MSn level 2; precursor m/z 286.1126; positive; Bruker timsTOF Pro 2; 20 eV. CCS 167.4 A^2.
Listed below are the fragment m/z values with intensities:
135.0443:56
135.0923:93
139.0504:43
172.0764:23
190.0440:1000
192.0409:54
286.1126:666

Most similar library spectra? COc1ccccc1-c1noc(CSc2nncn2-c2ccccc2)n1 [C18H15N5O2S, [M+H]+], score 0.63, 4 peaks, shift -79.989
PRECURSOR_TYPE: [M+H]+
Assigned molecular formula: C14H15N5S
What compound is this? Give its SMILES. Cc1cc(C)n(C2CN(c3ncnc4sccc34)C2)n1
